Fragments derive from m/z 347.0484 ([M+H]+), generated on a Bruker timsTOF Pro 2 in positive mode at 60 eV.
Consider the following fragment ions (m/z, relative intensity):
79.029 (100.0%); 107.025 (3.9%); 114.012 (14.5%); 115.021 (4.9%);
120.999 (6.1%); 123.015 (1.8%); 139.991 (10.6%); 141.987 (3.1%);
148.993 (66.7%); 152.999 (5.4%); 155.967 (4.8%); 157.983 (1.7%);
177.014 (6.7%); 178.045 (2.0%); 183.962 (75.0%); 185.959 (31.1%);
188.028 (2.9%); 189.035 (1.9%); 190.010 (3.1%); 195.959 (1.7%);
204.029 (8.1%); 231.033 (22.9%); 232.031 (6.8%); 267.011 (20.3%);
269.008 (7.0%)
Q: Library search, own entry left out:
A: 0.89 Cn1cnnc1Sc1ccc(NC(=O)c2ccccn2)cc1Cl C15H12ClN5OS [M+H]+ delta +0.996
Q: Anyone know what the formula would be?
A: C14H11ClN6OS
Q: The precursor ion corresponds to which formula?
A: C14H12ClN6OS+
Q: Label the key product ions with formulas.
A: 231.033 C10H7N4OS+, 183.962 C7H3ClNOS+, 79.029 C4H3N2+
Q: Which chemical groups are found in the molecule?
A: amide, benzene ring, aryl chloride
Q: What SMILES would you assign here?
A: Cn1cnnc1Sc1ccc(NC(=O)c2cnccn2)cc1Cl
